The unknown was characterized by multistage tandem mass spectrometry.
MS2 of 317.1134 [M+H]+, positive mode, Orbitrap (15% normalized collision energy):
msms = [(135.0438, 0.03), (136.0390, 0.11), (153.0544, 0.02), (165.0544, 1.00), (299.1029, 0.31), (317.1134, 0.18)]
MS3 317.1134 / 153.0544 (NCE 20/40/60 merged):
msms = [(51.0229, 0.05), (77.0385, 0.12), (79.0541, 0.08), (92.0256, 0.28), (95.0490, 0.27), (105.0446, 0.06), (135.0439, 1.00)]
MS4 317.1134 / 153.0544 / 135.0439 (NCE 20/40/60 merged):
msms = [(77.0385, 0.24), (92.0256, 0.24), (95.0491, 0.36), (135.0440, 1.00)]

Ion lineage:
C16H17N2O5+, minus C8H8N2O2 gives C8H9O3+, minus H2O gives C8H7O2+
formula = C16H16N2O5
smiles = COc1ccc(C(=O)NCc2ccc(OC)c(C(=O)O)c2)cn1
